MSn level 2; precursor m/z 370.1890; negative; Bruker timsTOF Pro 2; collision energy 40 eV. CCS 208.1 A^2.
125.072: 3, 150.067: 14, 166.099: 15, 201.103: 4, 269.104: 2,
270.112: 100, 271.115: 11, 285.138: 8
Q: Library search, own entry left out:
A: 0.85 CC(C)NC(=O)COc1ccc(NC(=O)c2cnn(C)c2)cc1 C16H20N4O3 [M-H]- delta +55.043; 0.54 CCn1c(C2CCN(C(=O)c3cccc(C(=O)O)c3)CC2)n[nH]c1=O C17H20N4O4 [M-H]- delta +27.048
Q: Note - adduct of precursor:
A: [M-H]-
Q: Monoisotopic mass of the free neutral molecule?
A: 371.1957
Q: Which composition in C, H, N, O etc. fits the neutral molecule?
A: C19H25N5O3
Q: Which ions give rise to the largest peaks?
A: 285.138 C15H17N4O2-; 201.103 C12H13N2O-; 166.099 C8H12N3O-; 150.067 C7H8N3O-; 125.072 C6H9N2O-
Q: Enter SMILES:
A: Cc1noc(C2CCN(C(=O)c3ccc(NC(=O)NC(C)C)cc3)CC2)n1
